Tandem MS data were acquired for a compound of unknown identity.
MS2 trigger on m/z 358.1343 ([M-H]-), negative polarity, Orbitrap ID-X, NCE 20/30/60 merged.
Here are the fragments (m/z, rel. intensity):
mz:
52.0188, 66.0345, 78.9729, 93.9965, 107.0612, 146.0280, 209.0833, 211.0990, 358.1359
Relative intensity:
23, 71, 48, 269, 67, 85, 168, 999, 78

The [M-H]- assignment implies a neutral mass of 358.1343 + 1.0073 = 359.1416 Da.
32 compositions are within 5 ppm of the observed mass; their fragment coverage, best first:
C17H21N5O2S -0.1 ppm, 100%
C15H26N3O3PS -4.7 ppm, 100%
C13H26FNO7S +0.5 ppm, 96%
Equal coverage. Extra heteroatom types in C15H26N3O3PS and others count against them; C17H21N5O2S stands (-0.1 ppm, RDBE 10).
Proposed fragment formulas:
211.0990 C12H11N4-, loss of C5H9NO2S
209.0833 C12H9N4-, loss of C5H11NO2S
146.0280 C5H8NO2S-, loss of C12H12N4
93.9965 CH4NO2S-, loss of C16H16N4
66.0345 C4H4N-, loss of C13H16N4O2S
Result: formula C17H21N5O2S, SMILES CS(=O)(=O)NC1CC(Nc2nc(-c3cccnc3)nc3c2CCC3)C1
